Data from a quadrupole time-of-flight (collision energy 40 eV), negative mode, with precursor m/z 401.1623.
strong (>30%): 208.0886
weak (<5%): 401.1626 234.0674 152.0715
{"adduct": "[M-H]-", "formula": "C23H22N4O3", "fragments": "208.0886 C13H10N3-", "smiles": "O=C(CN1C(=O)C2CCCCC2C1=O)Nc1ccccc1-c1nc2ccccc2[nH]1", "name": "N-[2-(1H-1,3-benzodiazol-2-yl)phenyl]-2-(1,3-dioxo-octahydro-1H-isoindol-2-yl)acetamide"}
